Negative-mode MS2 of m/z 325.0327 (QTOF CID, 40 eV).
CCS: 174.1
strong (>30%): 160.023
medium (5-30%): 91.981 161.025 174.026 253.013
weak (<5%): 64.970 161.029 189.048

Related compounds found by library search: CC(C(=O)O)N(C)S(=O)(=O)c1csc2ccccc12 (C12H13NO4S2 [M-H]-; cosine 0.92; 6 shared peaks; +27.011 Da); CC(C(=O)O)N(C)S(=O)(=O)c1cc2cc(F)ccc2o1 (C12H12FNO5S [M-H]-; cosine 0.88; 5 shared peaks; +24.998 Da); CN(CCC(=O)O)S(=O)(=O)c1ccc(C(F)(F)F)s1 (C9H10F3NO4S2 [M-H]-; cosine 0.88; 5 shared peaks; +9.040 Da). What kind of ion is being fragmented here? [M-H]-. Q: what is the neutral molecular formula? C13H14N2O4S2. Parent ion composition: C13H13N2O4S2-. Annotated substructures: carboxylic acid, sulfonamide, benzene ring, thiazole. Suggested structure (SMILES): CC(C(=O)O)N(C)S(=O)(=O)c1csc(-c2ccccc2)n1.
